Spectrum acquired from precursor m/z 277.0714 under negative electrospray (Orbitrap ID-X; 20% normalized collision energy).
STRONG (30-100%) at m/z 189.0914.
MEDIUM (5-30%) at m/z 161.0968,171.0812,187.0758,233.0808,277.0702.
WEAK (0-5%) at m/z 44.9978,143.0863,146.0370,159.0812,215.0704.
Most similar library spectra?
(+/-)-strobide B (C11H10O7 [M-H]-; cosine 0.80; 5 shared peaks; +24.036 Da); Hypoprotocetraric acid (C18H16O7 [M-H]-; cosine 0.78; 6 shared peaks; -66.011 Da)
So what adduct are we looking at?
[M-H]-
Formula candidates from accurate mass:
C14H14O6 (-1.3 ppm), C8H15N4O5P (+2.4 ppm), C15H15FO2S (+3.6 ppm), C12H14ClF3N2 (-3.9 ppm), C9H17F3O4S (-4.6 ppm); 19 CHNOPSFCl formulas within 5 ppm
Empirical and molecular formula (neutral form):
C14H14O6
Major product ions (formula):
233.0808 C13H13O4-, 189.0914 C12H13O2-, 161.0968 C11H13O-
Hydrogen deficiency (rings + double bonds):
8
Natural-product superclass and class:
Terpenoids / Monoterpenoids / Iridoids monoterpenoids
Name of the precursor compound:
beta-Dihydroplumericinic acid
Write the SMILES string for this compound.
C12OC=C(C(=O)O)C3C=CC4(OC(=O)C(CC)C4O1)C23
Organisms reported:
Himatanthus phagedaenicus
